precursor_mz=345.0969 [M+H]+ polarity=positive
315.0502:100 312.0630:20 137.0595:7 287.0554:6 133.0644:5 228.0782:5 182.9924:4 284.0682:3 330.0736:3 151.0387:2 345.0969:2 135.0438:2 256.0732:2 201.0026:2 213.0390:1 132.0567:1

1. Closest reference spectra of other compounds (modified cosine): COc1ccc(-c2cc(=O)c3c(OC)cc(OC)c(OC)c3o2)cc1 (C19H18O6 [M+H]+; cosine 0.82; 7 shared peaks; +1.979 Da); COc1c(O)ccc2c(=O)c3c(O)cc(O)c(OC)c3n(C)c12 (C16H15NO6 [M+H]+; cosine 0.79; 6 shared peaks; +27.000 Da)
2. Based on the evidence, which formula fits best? C18H16O7
3. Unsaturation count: 11
4. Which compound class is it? O-methylated flavonoids
5. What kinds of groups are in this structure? phenol; methoxy; benzene ring
6. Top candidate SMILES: COc1ccc(-c2cc(=O)c3c(O)c(OC)c(O)c(OC)c3o2)cc1
7. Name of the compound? Nevadensin
8. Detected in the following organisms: Mentha x piperita, Limnophila geoffrayi, Ocimum americanum, Helianthus annuus and 26 more
9. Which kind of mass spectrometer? Orbitrap ID-X
10. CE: NCE 45
